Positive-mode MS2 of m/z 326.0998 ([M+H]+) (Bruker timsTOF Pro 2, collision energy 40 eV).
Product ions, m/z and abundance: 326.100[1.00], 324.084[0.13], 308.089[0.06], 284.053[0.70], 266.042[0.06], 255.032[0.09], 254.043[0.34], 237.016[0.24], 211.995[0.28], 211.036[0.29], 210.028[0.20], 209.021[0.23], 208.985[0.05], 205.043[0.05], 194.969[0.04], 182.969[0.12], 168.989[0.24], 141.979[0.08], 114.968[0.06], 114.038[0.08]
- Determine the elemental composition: C14H19N3O2S2
- Top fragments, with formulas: 284.053 C11H14N3O2S2+; 254.043 C10H12N3OS2+; 211.995 C7H6N3OS2+; 211.036 C9H11N2S2+; 168.989 C6H5N2S2+
- SMILES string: CCC(CO)NC(=O)c1cc2sc(N3CCCC3)nc2s1
- Name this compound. N-(1-hydroxybutan-2-yl)-2-(pyrrolidin-1-yl)thieno[2,3-d][1,3]thiazole-5-carboxamide
